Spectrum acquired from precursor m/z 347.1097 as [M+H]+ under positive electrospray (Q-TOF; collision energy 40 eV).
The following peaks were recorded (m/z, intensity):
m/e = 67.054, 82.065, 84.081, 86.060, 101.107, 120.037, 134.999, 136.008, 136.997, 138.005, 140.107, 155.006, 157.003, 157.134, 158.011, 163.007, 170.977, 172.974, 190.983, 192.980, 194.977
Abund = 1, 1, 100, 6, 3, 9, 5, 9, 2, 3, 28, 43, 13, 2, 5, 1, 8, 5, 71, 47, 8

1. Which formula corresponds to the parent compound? C16H21Cl2FN2O
2. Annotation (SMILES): CC(NC1CCN(C(=O)CC)CC1)c1c(Cl)ccc(F)c1Cl
